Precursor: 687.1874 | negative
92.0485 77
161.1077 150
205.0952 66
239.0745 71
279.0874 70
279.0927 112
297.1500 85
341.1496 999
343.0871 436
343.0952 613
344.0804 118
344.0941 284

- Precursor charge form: [2M-H]-
- What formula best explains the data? C15H15F3N2O4
- In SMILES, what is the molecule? O=C(O)c1ccc(C(=O)NC2CCCN(CC(F)(F)F)C2=O)cc1
- MS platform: Bruker timsTOF Pro 2
- Energy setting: 20/40/60 eV combined
- CCS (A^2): 244.5
